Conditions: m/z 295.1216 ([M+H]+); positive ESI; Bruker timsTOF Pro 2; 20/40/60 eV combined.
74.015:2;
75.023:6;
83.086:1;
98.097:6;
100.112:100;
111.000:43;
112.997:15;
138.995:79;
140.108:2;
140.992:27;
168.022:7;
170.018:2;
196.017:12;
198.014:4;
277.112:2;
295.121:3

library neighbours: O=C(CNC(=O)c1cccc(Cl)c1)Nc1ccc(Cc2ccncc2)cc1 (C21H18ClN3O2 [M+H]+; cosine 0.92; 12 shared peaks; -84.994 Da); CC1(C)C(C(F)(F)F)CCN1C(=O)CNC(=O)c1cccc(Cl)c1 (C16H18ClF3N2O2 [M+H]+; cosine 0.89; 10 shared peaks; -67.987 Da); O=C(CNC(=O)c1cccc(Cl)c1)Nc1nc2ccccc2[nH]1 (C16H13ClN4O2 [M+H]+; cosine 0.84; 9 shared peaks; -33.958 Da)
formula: C15H19ClN2O2
fragments: 196.017 C9H7ClNO2+; 168.022 C8H7ClNO+; 138.995 C7H4ClO+; 111.000 C6H4Cl+; 100.112 C6H14N+; 98.097 C6H12N+; 75.023 C6H3+
groups: amide; benzene ring; aryl chloride
smiles: O=C(NCC(=O)N1CCCCCC1)c1ccc(Cl)cc1
